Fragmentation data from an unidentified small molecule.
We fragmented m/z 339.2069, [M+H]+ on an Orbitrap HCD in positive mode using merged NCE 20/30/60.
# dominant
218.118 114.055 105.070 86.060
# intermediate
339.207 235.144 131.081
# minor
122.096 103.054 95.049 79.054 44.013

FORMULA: C21H26N2O2
SMILES: CC(NC(=O)CCCC(=O)NC(C)c1ccccc1)c1ccccc1
